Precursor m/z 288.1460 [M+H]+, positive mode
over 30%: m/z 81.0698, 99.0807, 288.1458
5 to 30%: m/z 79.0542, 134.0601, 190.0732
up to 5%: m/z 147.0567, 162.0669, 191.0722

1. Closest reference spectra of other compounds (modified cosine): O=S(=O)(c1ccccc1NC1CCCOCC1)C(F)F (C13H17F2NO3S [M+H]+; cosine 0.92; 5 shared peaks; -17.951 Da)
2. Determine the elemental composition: C14H17N5O2
3. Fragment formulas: 190.0732 C8H8N5O+; 99.0807 C6H11O+; 81.0698 C6H9+
4. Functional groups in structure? amide; benzene ring
5. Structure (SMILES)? NC(=O)c1ccc(-c2nnn(CC3CCCCO3)n2)cc1
6. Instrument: Bruker timsTOF Pro 2
7. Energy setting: 20 eV
8. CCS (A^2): 172.9
